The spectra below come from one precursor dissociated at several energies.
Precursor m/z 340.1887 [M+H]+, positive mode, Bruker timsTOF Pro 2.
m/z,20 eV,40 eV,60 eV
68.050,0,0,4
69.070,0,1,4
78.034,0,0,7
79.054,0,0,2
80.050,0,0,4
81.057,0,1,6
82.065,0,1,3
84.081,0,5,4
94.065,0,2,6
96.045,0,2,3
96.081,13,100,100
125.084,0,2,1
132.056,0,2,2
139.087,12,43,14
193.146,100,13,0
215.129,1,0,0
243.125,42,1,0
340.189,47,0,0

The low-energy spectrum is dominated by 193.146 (C10H17N4+), the high-energy spectrum by 96.081 (C6H10N+).
1. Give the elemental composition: C17H21N7O
2. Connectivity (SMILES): Cc1nc(C)n(CC2CCCN2Cc2nc(-c3ccccn3)no2)n1
3. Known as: 2-[5-({2-[(3,5-dimethyl-1H-1,2,4-triazol-1-yl)methyl]pyrrolidin-1-yl}methyl)-1,2,4-oxadiazol-3-yl]pyridine
